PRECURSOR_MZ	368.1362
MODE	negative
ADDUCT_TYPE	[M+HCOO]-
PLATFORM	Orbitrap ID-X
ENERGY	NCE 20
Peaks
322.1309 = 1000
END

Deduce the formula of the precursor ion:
C18H18N5O4-
Losses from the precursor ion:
CH2O2 (formic acid from the adduct) to 322.1309
Formula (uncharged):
C17H17N5O2
Substructures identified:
amide, methoxy, benzene ring
Structure, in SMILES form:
COC(C(=O)Nc1cccc(-c2nnnn2C)c1)c1ccccc1
